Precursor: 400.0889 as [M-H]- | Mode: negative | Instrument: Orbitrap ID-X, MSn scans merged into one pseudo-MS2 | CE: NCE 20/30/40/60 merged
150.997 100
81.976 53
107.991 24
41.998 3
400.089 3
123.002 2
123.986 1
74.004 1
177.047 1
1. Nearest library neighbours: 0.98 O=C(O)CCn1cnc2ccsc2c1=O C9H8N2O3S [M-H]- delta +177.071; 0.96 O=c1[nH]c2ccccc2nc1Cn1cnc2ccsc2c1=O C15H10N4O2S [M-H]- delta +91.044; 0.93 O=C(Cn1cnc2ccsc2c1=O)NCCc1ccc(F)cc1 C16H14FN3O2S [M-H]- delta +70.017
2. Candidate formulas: C20H20ClN3O2S (-0.7 ppm), C9H20Cl2F3N7O3 (+1.2 ppm), C10H20FN7O5S2 (+2.6 ppm), C12H17FN9O2PS (+3.5 ppm), C11H19F4NO10 (+4.2 ppm); 91 CHNOPSFCl formulas within 5 ppm
3. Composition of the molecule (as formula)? C20H20ClN3O2S
4. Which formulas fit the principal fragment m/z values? 150.997 C6H3N2OS-; 41.998 CNO-
5. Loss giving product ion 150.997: C14H16ClNO
6. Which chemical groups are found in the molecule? amide; benzene ring; thiophene; pyrimidine; aryl chloride
7. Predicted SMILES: O=C(NCCn1cnc2ccsc2c1=O)C1(c2ccc(Cl)cc2)CCCC1
